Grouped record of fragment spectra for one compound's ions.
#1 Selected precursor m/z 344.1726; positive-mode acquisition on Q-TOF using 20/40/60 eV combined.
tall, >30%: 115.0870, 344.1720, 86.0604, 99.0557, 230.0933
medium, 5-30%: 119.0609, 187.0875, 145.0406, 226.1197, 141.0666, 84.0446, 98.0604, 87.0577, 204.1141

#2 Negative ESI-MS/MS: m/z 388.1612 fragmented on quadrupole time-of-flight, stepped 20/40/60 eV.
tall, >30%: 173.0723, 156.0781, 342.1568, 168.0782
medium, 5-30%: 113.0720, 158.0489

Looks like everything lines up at 343.1653 from 344.1726 as [M+H]+, 343.1630 from 388.1612 as [M+HCOO]- neutral.
formula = C17H21N5O3
fragments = from the [M+H]+ precursor, 230.0933 C12H12N3O2+; 119.0609 C7H7N2+; 115.0870 C5H11N2O+; 99.0557 C4H7N2O+; 86.0604 C4H8NO+
smiles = CC(CNC(=O)N1CCNC(=O)CC1)c1nc(-c2ccccc2)no1
name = 5-oxo-N-[2-(3-phenyl-1,2,4-oxadiazol-5-yl)propyl]-1,4-diazepane-1-carboxamide
